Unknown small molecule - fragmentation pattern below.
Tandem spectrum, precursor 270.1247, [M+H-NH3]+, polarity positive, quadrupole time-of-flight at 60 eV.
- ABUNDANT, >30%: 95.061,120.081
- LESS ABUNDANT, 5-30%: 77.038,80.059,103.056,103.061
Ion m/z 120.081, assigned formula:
C8H10N+
Which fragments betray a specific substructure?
77.038 = phenyl
State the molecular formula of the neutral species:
C15H18N4O2
List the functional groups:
amide; benzene ring; pyrazole
Which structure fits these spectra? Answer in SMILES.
Cn1cc(CC(=O)NC(C)(C(N)=O)c2ccccc2)cn1
